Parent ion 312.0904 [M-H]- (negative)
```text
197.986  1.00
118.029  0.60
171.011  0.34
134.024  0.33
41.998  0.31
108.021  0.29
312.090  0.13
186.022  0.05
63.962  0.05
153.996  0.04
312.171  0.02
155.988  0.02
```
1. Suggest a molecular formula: C14H19NO5S
2. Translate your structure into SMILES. O=S(=O)(NC(=O)C(C)OCC1CC1)c1ccc(OC)cc1
3. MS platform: Orbitrap ID-X
4. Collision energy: NCE 45%
